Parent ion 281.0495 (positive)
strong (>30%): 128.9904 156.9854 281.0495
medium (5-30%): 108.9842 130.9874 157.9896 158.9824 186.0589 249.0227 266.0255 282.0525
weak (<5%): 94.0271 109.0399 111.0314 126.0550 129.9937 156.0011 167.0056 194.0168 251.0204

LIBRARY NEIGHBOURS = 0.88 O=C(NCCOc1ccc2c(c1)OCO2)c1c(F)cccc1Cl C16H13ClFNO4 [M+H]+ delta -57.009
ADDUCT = [M+H]+
FORMULA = C13H10ClFN2O2
FRAGMENTS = 249.0227 C12H7ClFN2O+, 186.0589 C11H7FN2+, 156.9854 C7H3ClFO+, 128.9904 C6H3ClF+, 108.9842 C6H2Cl+
RDBE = 9
SMILES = COc1ccc(NC(=O)c2cc(Cl)ccc2F)cn1
INSTRUMENT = Bruker timsTOF Pro 2
COLLISION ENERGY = stepped 20/40/60 eV
CCS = 160.3
